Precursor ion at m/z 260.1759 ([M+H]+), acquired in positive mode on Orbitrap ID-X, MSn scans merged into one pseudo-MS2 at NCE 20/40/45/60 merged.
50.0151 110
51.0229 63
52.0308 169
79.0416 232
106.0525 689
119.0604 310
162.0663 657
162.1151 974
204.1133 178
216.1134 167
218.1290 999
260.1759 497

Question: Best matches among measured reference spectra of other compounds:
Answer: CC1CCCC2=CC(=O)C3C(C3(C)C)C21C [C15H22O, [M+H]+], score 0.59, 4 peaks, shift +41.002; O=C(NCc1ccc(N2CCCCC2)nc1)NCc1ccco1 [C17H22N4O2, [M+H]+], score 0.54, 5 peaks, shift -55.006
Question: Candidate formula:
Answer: C15H21N3O
Question: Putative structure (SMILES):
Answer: CC1CN(C(=O)c2ccnc(N3CCC(C)C3)c2)C1
